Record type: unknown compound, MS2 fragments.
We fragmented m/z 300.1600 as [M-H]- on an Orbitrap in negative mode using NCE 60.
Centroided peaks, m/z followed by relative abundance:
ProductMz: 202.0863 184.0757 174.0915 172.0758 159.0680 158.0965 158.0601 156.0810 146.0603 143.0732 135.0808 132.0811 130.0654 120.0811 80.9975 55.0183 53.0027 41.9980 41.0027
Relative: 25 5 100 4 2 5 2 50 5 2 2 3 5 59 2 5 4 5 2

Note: [M-H]- assumed; M = 300.1600 + 1.0073 = 301.1673 Da.
Entry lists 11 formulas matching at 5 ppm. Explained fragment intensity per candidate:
C18H23NO3 -1.7 ppm, 100%
C9H25FN5O3P -2.1 ppm, 71%
C11H20FN7O2 +3.4 ppm, 80%
Note: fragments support C18H23NO3 best. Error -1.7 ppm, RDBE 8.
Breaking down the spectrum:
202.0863 C12H12NO2-, loss of C6H10O
184.0757 C12H10NO-, loss of C6H12O2
174.0915 C11H12NO-, loss of C7H10O2
158.0965 C11H12N-, loss of C7H10O3
156.0810 C11H10N-, loss of C7H12O3
146.0603 C9H8NO-, loss of C9H14O2
130.0654 C9H8N-, loss of C9H14O3
120.0811 C8H10N-, loss of C10H12O3
41.9980 CNO-, loss of C17H22O2; cyanate
Which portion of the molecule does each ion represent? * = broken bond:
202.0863 *C(=O)CC(*)C(=O)Nc1cc(C)ccc1C
174.0915 *CC(*)C(=O)Nc1cc(C)ccc1C
146.0603 *C(=O)Nc1cc(C)ccc1C
120.0811 *Nc1cc(C)ccc1C
These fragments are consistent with N-(2,5-dimethylphenyl)-2-oxo-1-oxaspiro[4.5]decane-4-carboxamide, C18H23NO3 (Cc1ccc(C)c(NC(=O)C2CC(=O)OC23CCCCC3)c1).
